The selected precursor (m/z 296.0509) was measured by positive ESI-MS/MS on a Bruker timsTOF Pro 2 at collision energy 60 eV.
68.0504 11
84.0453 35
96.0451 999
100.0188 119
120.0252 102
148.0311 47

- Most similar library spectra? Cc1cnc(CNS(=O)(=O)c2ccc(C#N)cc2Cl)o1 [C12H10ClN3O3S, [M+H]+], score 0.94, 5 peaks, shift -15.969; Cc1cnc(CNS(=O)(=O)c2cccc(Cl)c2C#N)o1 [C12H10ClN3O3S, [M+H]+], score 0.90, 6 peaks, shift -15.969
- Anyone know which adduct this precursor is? [M+H]+
- Possible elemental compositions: C6H16Cl2FN5OS (-0.1 ppm), C7H13F3NO6P (+1.2 ppm), C12H10FN3O3S (+3.2 ppm), C11H12ClF2NO4 (+4.5 ppm), C9H14FN3O3S2 (-8.3 ppm); 60 CHNOPSFCl formulas within 10 ppm
- Predicted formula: C12H10FN3O3S
- Formula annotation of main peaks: 120.0252 C7H3FN+, 84.0453 C4H6NO+
- Which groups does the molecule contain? nitrile; sulfonamide; benzene ring; aryl fluoride
- Structure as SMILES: Cc1cnc(CNS(=O)(=O)c2cccc(F)c2C#N)o1
